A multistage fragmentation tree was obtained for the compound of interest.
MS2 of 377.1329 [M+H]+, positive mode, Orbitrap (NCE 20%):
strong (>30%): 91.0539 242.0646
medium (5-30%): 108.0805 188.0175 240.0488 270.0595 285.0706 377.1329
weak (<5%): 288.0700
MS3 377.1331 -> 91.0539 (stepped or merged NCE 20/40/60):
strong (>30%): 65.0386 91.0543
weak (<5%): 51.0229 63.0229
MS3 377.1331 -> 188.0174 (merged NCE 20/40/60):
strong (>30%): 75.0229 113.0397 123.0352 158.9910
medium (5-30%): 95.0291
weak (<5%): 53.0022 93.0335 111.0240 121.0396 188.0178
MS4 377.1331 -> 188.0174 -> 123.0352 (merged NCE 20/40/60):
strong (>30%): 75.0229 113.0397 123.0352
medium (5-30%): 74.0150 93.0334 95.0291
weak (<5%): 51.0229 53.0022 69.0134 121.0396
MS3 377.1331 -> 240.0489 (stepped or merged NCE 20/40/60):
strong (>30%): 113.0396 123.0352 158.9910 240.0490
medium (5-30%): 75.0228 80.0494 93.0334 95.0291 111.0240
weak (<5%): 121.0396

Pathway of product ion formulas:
C19H22FN2O3S+ -(C12H15FN2O3S)-> C7H7+
C19H22FN2O3S+ -(C12H15NO)-> C7H7FNO2S+
C19H22FN2O3S+ -(C8H11NO)-> C11H11FNO2S+
Formula: C19H21FN2O3S
Smiles: O=C(NCc1ccccc1)C1CCN(S(=O)(=O)c2ccccc2F)CC1
